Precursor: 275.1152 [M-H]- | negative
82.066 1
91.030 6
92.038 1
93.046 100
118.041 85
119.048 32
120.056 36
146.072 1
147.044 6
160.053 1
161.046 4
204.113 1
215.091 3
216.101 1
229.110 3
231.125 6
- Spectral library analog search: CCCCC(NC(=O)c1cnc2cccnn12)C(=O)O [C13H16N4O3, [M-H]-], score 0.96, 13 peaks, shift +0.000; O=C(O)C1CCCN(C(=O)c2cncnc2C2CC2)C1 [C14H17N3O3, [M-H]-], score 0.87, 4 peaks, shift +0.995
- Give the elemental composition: C13H16N4O3
- Which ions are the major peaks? 231.125 C12H15N4O-, 120.056 C6H6N3-, 118.041 C6H4N3-
- Neutral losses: CO2 (carbon dioxide) to 231.125
- Functional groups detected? carboxylic acid, amide, imidazole
- Proposed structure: CC(C)CC(NC(=O)c1cnc2cccnn12)C(=O)O
- Which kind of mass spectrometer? Bruker timsTOF Pro 2
- Collision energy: 40 eV
- Collision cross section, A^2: 169.5
